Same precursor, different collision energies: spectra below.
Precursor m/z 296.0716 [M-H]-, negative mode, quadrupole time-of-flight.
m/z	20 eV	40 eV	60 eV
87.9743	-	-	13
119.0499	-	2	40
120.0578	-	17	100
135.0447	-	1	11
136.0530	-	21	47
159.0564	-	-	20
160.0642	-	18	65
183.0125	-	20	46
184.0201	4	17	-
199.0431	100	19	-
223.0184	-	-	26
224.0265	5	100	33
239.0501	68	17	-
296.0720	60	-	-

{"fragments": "199.0431 C9H11O3S-, 183.0125 C8H7O3S-, 119.0499 C8H7O-", "formula": "C12H15N3O4S", "smiles": "COc1c(C)cc(S(=O)(=O)Nc2nnc(C)o2)cc1C", "name": "4-methoxy-3,5-dimethyl-N-(5-methyl-1,3,4-oxadiazol-2-yl)benzene-1-sulfonamide"}
